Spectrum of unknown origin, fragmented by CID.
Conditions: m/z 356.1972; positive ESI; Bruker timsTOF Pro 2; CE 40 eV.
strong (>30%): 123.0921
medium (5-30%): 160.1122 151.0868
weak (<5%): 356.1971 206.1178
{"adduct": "[M+H]+", "formula": "C20H25N3O3", "smiles": "Cc1nn(C)c(C)c1CC(=O)N1CCC(C(=O)O)(c2ccccc2)CC1", "name": "4-phenyl-1-[2-(1,3,5-trimethyl-1H-pyrazol-4-yl)acetyl]piperidine-4-carboxylic acid"}
